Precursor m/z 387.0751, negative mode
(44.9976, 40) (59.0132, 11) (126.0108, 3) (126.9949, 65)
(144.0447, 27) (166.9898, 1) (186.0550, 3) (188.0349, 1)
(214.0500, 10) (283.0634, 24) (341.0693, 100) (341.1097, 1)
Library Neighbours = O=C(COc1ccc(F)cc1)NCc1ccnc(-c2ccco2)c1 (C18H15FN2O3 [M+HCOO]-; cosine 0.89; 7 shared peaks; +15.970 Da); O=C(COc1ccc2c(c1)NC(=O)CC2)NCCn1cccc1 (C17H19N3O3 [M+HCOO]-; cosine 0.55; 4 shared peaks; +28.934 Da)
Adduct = [M+HCOO]-
Candidate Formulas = C18H15ClN2O3 (-0.7 ppm), C14H19ClF3O2P (+1.7 ppm), C7H18Cl2F2N6O3 (-4.8 ppm); 48 CHNOPSFCl formulas within 5 ppm
Formula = C18H15ClN2O3
Groups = amide; benzene ring; pyridine; furan; aryl chloride
Smiles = O=C(COc1ccc(Cl)cc1)NCc1cncc(-c2ccco2)c1
Instrument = Orbitrap ID-X
Collision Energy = stepped or merged NCE 15/20/60
